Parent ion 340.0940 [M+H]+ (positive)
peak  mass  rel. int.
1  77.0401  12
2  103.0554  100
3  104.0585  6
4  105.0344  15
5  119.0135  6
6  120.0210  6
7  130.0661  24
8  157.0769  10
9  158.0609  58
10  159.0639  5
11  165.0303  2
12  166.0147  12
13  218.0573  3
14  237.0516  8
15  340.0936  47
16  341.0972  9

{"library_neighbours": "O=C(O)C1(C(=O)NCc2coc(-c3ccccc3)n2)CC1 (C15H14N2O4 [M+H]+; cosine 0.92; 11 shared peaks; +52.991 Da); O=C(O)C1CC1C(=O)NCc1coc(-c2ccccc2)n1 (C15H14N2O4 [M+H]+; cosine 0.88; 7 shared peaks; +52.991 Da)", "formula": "C17H13N3O5", "fragments": "158.0609 C10H8NO+; 130.0661 C9H8N+; 105.0344 C7H5O+", "smiles": "O=C(NCc1coc(-c2ccccc2)n1)c1ccc([N+](=O)[O-])c(O)c1", "instrument": "Bruker timsTOF Pro 2", "collision_energy": "20/40/60 eV combined", "ccs": "181.5"}
